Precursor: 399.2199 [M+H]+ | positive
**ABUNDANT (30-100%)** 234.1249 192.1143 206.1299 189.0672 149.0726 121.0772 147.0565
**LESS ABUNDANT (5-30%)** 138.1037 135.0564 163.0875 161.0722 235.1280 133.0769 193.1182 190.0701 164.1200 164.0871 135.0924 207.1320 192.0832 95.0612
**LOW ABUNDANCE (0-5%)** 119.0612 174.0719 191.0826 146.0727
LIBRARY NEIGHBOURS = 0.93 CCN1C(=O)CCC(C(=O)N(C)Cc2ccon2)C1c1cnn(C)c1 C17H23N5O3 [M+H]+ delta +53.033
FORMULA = C22H27FN4O2
FRAGMENTS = 234.1249 C12H16N3O2+, 192.0832 C11H11FNO+, 189.0672 C10H9N2O2+, 174.0719 C11H9FN+, 164.0871 C10H11FN+
SMILES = CCN1C(=O)CCC(C(=O)N2CCc3cc(F)cc(C)c3C2)C1c1cnn(C)c1
INSTRUMENT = Bruker timsTOF Pro 2
COLLISION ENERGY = 40 eV
CCS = 197.7
